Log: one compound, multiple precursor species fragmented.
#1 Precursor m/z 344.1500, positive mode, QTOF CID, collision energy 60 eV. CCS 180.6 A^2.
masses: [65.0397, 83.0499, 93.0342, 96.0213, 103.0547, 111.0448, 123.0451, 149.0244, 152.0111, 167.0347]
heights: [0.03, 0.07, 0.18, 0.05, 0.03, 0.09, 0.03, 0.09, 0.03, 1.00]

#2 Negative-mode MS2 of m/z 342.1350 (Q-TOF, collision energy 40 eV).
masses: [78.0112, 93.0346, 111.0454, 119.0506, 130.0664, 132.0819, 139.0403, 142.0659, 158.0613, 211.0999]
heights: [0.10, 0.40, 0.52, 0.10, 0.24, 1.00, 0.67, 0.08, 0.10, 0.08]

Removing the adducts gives 343.1427 from 344.1500 as [M+H]+, 343.1423 from 342.1350 as [M-H]-.
Chemical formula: C19H21NO5
Fragmentation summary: from the [M+H]+ precursor, 167.0347 C8H7O4+, 149.0244 C8H5O3+, 111.0448 C6H7O2+, 93.0342 C6H5O+, 83.0499 C5H7O+
Q: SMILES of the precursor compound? CCc1oc(C(=O)N2CC(C)OCC2c2ccccc2)cc1C(=O)O
